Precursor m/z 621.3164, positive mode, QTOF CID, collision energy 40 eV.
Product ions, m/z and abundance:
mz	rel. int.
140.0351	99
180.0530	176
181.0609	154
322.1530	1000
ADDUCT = [2M+Na]+
FORMULA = C17H21N3O2
FRAGMENTS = 322.1530 C17H21N3NaO2+, 180.0530 C9H7N3Na+
SMILES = c1ccc(-c2noc(C3(CC)CCCC3)n2)c(NC(C)=O)c1
